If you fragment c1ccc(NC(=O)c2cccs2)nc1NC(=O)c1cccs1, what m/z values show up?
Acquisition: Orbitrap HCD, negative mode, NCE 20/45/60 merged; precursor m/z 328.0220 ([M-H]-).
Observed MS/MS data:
41.9981 ... 3 CNO-, 56.9801 ... 2, 82.9956 ... 93 C4H3S-, 134.0354 ... 6 C6H4N3O-, 160.0147 ... 15 C7H2N3O2-,
244.0177 ... 29 C11H6N3O2S-, 328.0212 ... 100 C15H10N3O2S2-
